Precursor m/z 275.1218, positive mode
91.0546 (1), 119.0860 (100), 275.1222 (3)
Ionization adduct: [M+H]+. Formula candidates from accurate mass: C11H21ClF2O3 (-0.7 ppm), C9H17F3N2O4 (+1.8 ppm), C15H18N2OS (+2.0 ppm), C11H18N2O6 (-7.2 ppm), C8H15FN8S (+7.6 ppm); 27 CHNOPSFCl formulas within 10 ppm. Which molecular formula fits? C15H18N2OS. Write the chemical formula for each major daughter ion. 119.0860 C9H11+. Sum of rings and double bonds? 8. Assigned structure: Cc1ccc(C)c(CSCc2nnc(C3CC3)o2)c1. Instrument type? Bruker timsTOF Pro 2. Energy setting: 20 eV. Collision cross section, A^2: 159.8.
